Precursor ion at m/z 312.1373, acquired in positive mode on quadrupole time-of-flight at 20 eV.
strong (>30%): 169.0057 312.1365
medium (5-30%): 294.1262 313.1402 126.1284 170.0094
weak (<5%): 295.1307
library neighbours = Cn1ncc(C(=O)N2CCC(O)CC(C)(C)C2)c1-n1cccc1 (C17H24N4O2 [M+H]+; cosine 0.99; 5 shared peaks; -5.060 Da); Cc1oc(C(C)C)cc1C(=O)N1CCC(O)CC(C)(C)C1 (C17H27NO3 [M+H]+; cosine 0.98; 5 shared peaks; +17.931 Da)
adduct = [M+H]+
candidate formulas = C14H21N3O3S (-1.1 ppm), C16H22ClNO3 (+3.9 ppm), C14H24ClF2NS (+4.6 ppm), C10H21N3O8 (-9.1 ppm); 36 CHNOPSFCl formulas within 10 ppm
formula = C16H22ClNO3
precursor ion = C16H23ClNO3+
smiles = Clc1ccc(C(=O)N2CCC(O)CC(C)(C)C2)c(OC)c1
